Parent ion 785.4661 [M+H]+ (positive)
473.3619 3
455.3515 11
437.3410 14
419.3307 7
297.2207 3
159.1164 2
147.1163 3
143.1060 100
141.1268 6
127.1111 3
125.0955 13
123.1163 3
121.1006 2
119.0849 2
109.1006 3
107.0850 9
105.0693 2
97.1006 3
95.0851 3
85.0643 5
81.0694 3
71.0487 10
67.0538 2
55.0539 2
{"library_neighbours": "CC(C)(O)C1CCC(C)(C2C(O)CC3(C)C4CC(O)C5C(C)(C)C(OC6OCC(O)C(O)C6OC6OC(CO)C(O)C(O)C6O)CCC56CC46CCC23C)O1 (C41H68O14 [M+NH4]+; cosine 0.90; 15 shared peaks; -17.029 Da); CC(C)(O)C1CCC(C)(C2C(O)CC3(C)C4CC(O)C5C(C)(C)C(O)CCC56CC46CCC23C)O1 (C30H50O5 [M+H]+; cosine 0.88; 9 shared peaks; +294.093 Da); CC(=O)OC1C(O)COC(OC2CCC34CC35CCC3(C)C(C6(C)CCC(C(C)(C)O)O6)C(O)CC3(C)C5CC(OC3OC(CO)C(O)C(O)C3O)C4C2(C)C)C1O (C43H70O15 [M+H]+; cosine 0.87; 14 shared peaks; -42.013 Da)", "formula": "C41H68O14", "precursor_ion": "C41H69O14+", "fragments": "455.3515 C30H47O3+, 437.3410 C30H45O2+, 143.1060 C8H15O2+, 125.0955 C8H13O+, 71.0487 C4H7O+", "rdbe": "8", "class": "Lipids and lipid-like molecules > Steroids and steroid derivatives > Steroidal glycosides", "groups": "alcohol; glycoside; steroid-type tetracycle", "name": "Astragaloside IV", "smiles": "CC(C)(O)C1CCC(C)(C2C(O)CC3(C)C4CC(OC5OC(CO)C(O)C(O)C5O)C5C(C)(C)C(OC6OCC(O)C(O)C6O)CCC56CC46CCC23C)O1", "main_genus": "Astragalus", "instrument": "Orbitrap ID-X", "collision_energy": "merged NCE 15/20/60"}
